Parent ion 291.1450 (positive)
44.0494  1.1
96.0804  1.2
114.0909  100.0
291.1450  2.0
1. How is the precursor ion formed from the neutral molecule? [M+H]+
2. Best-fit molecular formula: C14H18N4O3
3. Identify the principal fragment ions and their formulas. 114.0909 C6H12NO+
4. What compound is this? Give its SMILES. O=C(CN1CCCC1CO)Nc1ccc2[nH]c(=O)[nH]c2c1
5. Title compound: 2-[(2R)-2-(hydroxymethyl)pyrrolidin-1-yl]-N-(2-oxo-2,3-dihydro-1H-1,3-benzodiazol-5-yl)acetamide
6. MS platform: Orbitrap ID-X
7. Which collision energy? 30% (normalized)
